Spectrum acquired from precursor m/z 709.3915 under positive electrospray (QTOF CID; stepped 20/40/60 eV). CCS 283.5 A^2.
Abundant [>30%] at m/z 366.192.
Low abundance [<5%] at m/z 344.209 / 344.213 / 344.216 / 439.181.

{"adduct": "[2M+Na]+", "formula": "C18H25N5O2"}
